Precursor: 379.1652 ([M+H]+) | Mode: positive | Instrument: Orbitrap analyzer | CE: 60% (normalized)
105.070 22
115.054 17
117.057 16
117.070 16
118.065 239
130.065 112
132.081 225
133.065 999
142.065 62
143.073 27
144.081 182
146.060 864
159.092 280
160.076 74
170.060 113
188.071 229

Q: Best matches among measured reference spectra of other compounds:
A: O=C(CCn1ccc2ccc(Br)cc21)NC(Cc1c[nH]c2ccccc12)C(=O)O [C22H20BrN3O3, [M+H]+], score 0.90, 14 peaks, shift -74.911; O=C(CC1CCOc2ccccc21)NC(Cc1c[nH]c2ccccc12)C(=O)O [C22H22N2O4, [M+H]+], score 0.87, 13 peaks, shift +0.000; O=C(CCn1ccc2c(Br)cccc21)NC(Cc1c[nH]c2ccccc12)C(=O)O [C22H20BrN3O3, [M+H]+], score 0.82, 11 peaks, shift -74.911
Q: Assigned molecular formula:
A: C22H22N2O4
Q: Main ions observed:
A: 159.092 C10H11N2+; 146.060 C9H8NO+; 133.065 C9H9O+
Q: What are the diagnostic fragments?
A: 159.092 = tryptophan immonium; 130.065 = indolylmethyl (quinolinium)
Q: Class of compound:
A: Carboxylic acids and derivatives
Q: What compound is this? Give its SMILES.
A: O=C(CCc1ccc2c(c1)CCO2)NC(Cc1c[nH]c2ccccc12)C(=O)O
